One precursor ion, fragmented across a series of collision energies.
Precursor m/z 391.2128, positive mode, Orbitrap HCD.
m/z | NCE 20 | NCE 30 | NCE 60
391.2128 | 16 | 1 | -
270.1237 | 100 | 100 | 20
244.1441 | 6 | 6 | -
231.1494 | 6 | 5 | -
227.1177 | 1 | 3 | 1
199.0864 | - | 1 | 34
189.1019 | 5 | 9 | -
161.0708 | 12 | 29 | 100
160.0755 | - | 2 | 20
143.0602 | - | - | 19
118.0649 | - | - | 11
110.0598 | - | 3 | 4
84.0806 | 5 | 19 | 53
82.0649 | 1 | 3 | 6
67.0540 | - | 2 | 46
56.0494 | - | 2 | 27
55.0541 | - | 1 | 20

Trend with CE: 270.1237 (C15H16N3O2+) dominant early, 161.0708 (C9H9N2O+) dominant late.
How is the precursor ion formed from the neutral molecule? [M+H]+. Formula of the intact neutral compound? C23H26N4O2. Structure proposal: Cc1cc(C)cc(NC(=O)N2CCC(n3cnc4ccc(C)cc4c3=O)CC2)c1. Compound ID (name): N-(3,5-DIMETHYLPHENYL)-4-(6-METHYL-4-OXO-3,4-DIHYDROQUINAZOLIN-3-YL)PIPERIDINE-1-CARBOXAMIDE.
